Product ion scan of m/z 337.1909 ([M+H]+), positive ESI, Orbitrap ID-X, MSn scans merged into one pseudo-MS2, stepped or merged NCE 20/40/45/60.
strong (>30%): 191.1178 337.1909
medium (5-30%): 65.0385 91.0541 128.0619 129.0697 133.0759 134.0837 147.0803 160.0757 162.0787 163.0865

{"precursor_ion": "C21H25N2O2+", "formula": "C21H24N2O2", "rdbe": "11", "name": "N-(1-ethyl-2-oxo-1,2,3,4-tetrahydroquinolin-6-yl)-4-phenylbutanamide", "smiles": "CCN1C(=O)CCc2cc(NC(=O)CCCc3ccccc3)ccc21"}
